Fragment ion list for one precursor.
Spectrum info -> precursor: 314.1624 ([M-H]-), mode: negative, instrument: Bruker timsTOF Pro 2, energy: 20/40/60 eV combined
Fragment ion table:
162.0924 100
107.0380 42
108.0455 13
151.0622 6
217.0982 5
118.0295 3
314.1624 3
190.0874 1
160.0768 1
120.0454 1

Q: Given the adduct [M-H]-, what is the neutral mass? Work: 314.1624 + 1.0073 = 315.1697 Da.
Formula: C16H21N5O2, +0.5 ppm, RDBE 9 (one of 23 candidates at 10 ppm).
What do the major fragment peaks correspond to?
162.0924 C10H12NO-, loss of C6H8N4O
151.0622 C6H7N4O-, loss of C10H13NO
108.0455 C6H6NO-, loss of C10H14N4O
107.0380 C4H3N4-, loss of C12H17NO2
Rough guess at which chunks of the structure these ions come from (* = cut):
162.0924 *N1CC(CC)Oc2ccccc21
151.0622 *C(=O)Cn1nnnc1C(C)C
Structure: CCC1CN(C(=O)Cn2nnnc2C(C)C)c2ccccc2O1 (C16H21N5O2).
